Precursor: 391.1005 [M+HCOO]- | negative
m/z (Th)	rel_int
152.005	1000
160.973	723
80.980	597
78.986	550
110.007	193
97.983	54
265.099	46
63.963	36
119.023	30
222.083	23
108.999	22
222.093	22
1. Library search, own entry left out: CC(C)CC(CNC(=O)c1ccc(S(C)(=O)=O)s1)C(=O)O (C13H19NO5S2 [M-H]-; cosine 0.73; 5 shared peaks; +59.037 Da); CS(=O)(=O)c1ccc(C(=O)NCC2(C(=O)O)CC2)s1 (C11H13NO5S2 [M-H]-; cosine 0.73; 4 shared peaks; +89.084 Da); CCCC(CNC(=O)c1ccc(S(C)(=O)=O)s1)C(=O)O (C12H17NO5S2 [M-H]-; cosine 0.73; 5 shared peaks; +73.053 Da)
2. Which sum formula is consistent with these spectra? C14H22N2O4S2
3. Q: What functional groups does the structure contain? sulfone, methoxy, urea, thiophene
4. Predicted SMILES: COCC1(CNC(=O)NCc2ccc(S(C)(=O)=O)s2)CCC1
5. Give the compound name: 1-[(5-methanesulfonylthiophen-2-yl)methyl]-3-{[1-(methoxymethyl)cyclobutyl]methyl}urea
6. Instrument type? Bruker timsTOF Pro 2
7. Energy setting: 60 eV
8. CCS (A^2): 192.4
